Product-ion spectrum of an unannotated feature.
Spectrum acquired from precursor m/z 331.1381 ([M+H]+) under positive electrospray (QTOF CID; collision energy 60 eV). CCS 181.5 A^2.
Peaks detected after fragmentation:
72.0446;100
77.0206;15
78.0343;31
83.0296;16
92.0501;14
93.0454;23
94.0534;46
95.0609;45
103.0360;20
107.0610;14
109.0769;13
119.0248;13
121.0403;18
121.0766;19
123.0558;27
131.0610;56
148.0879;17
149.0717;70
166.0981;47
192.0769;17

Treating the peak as [M+H]+ leaves a neutral of 331.1381 - 1.0073 = 330.1308 Da.
Note: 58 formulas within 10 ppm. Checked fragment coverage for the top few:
C15H21F2N2O2P -0.1 ppm, 100%
C14H17F3N4O2 +1.4 ppm, 100%
C12H14N10O2 +2.1 ppm, 97%
C14H20F2N4OS -5.3 ppm, 100%
The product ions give C14H17F3N4O2 and C15H21F2N2O2P the same support; formula: C14H17F3N4O2 (+1.4 ppm, RDBE 7).
Fragment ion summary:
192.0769 C9H10N3O2+, loss of C5H8F3N
123.0558 C6H7N2O+, loss of C8H11F3N2O
103.0360 C5H5F2+, loss of C9H13FN4O2
95.0609 C5H7N2+, loss of C9H11F3N2O2
83.0296 C5H4F+, loss of C9H14F2N4O2
78.0343 C5H4N+, loss of C9H14F3N3O2
72.0446 C3H6NO+, loss of C11H12F3N3O
So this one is rac-N,N-dimethyl-2-[({[(1R,2R)-2-(trifluoromethyl)cyclopropyl]methyl}carbamoyl)amino]pyridine-4-carboxamide, C14H17F3N4O2, with SMILES CN(C)C(=O)c1ccnc(NC(=O)NCC2CC2C(F)(F)F)c1.
